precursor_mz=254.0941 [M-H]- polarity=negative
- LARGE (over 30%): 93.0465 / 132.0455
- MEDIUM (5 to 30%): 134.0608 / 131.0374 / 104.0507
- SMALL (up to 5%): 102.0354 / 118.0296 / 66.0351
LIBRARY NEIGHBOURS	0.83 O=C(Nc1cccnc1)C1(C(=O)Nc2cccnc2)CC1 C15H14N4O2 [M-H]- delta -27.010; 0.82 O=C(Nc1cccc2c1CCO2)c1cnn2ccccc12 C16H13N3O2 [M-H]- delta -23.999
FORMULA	C14H13N3O2
FRAGMENTS	134.0608 C8H8NO-; 132.0455 C8H6NO-; 131.0374 C8H5NO-; 104.0507 C7H6N-; 93.0465 C5H5N2-
GROUPS	amide, pyridine
SMILES	O=C(Nc1cccnc1)c1cc2c([nH]c1=O)CCC2
NAME	2-oxo-N-(pyridin-3-yl)-1H,2H,5H,6H,7H-cyclopenta[b]pyridine-3-carboxamide
INSTRUMENT	Bruker timsTOF Pro 2
COLLISION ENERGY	60 eV
CCS	158.9
